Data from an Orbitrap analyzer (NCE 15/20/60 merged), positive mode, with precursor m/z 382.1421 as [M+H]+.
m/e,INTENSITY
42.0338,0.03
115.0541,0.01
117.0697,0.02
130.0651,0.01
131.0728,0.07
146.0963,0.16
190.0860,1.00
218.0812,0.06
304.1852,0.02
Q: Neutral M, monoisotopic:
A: 381.1358
Q: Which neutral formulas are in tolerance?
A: C11H24N7O4PS (0.0 ppm), C17H23N3O5S (-2.7 ppm), C13H19N9O3S (+4.4 ppm); 58 CHNOPSFCl formulas within 5 ppm
Q: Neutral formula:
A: C17H23N3O5S
Q: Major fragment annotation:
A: 190.0860 C11H12NO2+; 146.0963 C10H12N+; 131.0728 C9H9N+
Q: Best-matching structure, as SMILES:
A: COC(=O)N1CCc2ccccc2C1C(=O)N1CCN(S(C)(=O)=O)CC1
